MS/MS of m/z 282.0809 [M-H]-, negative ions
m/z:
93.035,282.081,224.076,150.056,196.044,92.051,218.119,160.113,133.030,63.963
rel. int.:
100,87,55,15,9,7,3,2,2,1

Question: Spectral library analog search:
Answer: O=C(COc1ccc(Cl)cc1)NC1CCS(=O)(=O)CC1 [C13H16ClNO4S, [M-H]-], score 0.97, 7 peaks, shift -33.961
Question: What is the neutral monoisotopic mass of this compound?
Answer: 283.0878
Question: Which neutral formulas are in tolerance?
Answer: C13H17NO4S (+1.2 ppm), C8H12F3N5O3 (-3.7 ppm), C14H18FNS2 (+6.0 ppm), C10H19Cl2N3O2 (+9.7 ppm); 28 CHNOPSFCl formulas within 10 ppm
Question: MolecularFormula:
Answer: C13H17NO4S
Question: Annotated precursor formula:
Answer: C13H16NO4S-
Question: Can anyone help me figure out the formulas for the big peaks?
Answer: 224.076 C11H14NO2S-; 150.056 C8H8NO2-; 93.035 C6H5O-
Question: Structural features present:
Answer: amide, sulfone, benzene ring
Question: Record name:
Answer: N-(1,1-dioxo-1lambda6-thian-4-yl)-2-phenoxyacetamide
Question: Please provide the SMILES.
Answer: c1ccccc1OCC(=O)NC1CCS(=O)(=O)CC1
Question: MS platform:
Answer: Bruker timsTOF Pro 2
Question: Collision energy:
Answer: stepped 20/40/60 eV
Question: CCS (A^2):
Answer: 163.9
